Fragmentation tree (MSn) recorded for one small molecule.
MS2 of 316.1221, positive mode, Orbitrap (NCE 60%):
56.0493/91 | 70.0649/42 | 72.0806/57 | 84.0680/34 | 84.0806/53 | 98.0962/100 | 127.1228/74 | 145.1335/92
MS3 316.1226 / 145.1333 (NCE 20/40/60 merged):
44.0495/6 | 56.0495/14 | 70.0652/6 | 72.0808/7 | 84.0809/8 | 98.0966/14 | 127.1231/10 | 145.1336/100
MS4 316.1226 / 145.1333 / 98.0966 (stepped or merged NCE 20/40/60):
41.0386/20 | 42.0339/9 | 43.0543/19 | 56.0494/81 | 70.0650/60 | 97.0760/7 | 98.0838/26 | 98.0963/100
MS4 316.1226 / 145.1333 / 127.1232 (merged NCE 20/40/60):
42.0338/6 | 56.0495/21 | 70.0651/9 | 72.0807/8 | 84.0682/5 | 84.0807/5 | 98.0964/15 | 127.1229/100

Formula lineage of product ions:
C14H20ClFN3O2+, minus C7H3ClFNO gives C7H17N2O+, minus CH5NO gives C6H12N+
C14H20ClFN3O2+, minus C7H3ClFNO gives C7H17N2O+, minus H2O gives C7H15N2+
What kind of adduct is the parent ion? [M+H]+. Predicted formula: C14H19ClFN3O2. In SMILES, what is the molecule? CC(O)CN1CCN(C(=O)Nc2cc(F)cc(Cl)c2)CC1.
